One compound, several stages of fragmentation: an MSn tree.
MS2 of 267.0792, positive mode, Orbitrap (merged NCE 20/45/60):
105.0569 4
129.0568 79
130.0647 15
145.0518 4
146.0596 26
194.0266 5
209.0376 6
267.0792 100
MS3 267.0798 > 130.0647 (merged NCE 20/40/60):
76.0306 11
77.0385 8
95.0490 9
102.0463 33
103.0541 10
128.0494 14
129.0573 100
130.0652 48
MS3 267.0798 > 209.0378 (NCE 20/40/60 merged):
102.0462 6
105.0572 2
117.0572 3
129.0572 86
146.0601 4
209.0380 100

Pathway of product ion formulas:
C12H15N2O3S+ -(C3H7NO3S)-> C9H8N+
C12H15N2O3S+ -(C3H6O)-> C9H9N2O2S+
{"adduct": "[M+H]+", "formula": "C12H14N2O3S", "smiles": "COCCNS(=O)(=O)c1cccc2cnccc12"}
